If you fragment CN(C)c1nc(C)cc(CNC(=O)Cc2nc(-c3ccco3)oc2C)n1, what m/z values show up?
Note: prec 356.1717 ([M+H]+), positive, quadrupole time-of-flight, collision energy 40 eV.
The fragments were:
strong (>30%): 150.103 [C8H12N3+] 162.056 [C9H8NO2+] 167.130 [C8H15N4+] 190.051 [C10H8NO3+]
medium (5-30%): 94.029 [C5H4NO+] 95.013
weak (<5%): 69.035 [C4H5O+] 97.029 109.077 [C6H9N2+] 138.103 [C7H12N3+] 166.122 193.110 [C9H13N4O+]
CCS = 188.2
